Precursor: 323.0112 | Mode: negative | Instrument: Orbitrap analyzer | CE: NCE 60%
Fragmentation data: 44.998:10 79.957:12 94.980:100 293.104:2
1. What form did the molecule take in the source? [M+HCOO]-
2. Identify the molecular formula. C6H14O8S2
3. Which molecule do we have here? Treosulfan
4. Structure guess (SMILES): CS(=O)(=O)OCC(O)C(O)COS(C)(=O)=O
